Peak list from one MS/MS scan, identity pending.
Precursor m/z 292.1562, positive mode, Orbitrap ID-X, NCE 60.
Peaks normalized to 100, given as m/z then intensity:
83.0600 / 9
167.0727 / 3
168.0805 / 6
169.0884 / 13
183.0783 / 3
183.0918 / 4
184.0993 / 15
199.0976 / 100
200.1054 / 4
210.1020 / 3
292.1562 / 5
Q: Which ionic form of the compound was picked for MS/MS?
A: [M+H]+
Q: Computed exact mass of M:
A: 291.1484
Q: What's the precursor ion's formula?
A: C17H18N5+
Q: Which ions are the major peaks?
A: 200.1054 C11H12N4+; 199.0976 C11H11N4+; 184.0993 C12H12N2+; 169.0884 C12H11N+; 168.0805 C12H10N+
Q: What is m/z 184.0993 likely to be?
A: C12H12N2+
Q: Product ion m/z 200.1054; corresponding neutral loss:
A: C6H6N
Q: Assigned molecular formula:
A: C17H17N5
Q: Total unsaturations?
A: 12
Q: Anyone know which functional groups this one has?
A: aniline nitrogen, benzene ring, pyrimidine
Q: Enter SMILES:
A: Cc1cc(N)nc(Nc2ccc(Nc3ccccc3)cc2)n1
